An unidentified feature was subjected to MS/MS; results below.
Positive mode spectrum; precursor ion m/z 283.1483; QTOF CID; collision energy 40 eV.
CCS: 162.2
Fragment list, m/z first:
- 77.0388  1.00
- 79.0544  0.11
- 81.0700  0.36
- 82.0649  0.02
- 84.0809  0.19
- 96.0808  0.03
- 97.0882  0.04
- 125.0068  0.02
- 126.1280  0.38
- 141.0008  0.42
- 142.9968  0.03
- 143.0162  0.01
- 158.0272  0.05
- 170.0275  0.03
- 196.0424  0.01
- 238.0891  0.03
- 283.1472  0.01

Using [M+H]+, the arithmetic 283.1483 - 1.0073 gives 282.1410 Da for M.
Candidates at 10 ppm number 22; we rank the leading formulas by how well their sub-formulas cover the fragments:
C14H22N2O2S +2.9 ppm, 98%
C12H16F2N6 +2.0 ppm, 84%
C22H18 +0.6 ppm, 54%
C19H19FO -3.4 ppm, 54%
Peak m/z 141.0008 is consistent with C6H5O2S+, a subformula of C14H22N2O2S but not of C12H16F2N6.
The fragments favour C14H22N2O2S (+2.9 ppm; RDBE 5).
The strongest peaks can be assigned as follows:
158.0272 C6H8NO2S+, loss of C8H15N
141.0008 C6H5O2S+, loss of C8H18N2
126.1280 C8H16N+, loss of C6H7NO2S
97.0882 C6H11N+, loss of C8H12NO2S
96.0808 C6H10N+, loss of C8H13NO2S
84.0809 C5H10N+, loss of C9H13NO2S
81.0700 C6H9+, loss of C8H14N2O2S
79.0544 C6H7+, loss of C8H16N2O2S
77.0388 C6H5+, loss of C8H18N2O2S; phenyl
Taken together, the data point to N-[2-(dimethylamino)cyclohexyl]benzenesulfonamide (C14H22N2O2S; N(C)(C)C1CCCCC1NS(=O)(=O)c1ccccc1).
